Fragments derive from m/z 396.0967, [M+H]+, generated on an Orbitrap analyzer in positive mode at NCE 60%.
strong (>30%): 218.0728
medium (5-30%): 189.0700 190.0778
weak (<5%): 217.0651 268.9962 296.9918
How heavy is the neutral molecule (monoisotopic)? 395.0885. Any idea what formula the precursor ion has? C22H23BrNO+. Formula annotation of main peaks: 218.0728 C16H10O+; 217.0651 C16H9O+; 190.0778 C15H10+; 189.0700 C15H9+. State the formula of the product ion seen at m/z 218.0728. C16H10O+. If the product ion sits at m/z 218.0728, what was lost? C6H13BrN. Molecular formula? C22H22BrNO. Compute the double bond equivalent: 12. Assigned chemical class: Benzenoids > Indanes > Indanones. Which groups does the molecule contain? ketone, secondary amine, benzene ring, aryl bromide. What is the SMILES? O=C1C(=Cc2ccccc2)C(NC2CCCCC2)c2cc(Br)ccc21.
